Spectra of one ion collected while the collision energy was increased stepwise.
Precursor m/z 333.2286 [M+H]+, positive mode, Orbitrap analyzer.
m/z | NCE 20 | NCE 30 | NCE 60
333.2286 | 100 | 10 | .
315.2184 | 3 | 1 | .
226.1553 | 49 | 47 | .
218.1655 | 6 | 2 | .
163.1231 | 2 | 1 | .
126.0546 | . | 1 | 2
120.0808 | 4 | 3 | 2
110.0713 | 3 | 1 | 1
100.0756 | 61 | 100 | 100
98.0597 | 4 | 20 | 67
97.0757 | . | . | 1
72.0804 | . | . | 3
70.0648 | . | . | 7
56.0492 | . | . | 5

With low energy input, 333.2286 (C18H29N4O2+) is the prominent product ion; with high energy input, 100.0756 (C5H10NO+) is.
formula: C18H28N4O2
smiles: Cc1cccc(CCN2CCN(C(=O)CN3CCOCC3)CC2)n1
